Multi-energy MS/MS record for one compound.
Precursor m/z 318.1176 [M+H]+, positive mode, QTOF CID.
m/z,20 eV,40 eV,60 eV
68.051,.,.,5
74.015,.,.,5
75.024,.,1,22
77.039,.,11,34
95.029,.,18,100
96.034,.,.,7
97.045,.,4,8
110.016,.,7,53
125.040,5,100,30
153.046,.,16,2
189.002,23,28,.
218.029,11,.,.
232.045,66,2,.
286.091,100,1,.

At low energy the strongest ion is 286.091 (C13H17FNO3S+), but at high energy 95.029 (C6H4F+) outgrows it.
Q: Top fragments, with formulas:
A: 286.091 C13H17FNO3S+, 232.045 C9H11FNO3S+, 218.029 C8H9FNO3S+, 189.002 C7H6FO3S+, 153.046 C4H11NO3S+, 125.040 C7H6FO+, 110.016 C6H3FO+, 95.029 C6H4F+
Q: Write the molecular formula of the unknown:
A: C14H20FNO4S
Q: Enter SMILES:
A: COc1cc(S(=O)(=O)N2CCCC(OC)CC2)ccc1F
Q: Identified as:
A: 1-(4-fluoro-3-methoxybenzenesulfonyl)-4-methoxyazepane
